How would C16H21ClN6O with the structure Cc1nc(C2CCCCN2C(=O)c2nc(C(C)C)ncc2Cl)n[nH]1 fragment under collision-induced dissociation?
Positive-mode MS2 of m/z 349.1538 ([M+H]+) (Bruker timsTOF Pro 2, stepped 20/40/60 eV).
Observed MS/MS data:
high (over 30%): 150.1028 349.1543 | mid (5 to 30%): 84.0813 85.9796 96.0561 112.9905 122.0717 155.0372 193.1087 266.1053 | low (up to 5%): 84.0563 92.0499 134.0716 135.0787 157.0530 280.0968
CCS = 182.6
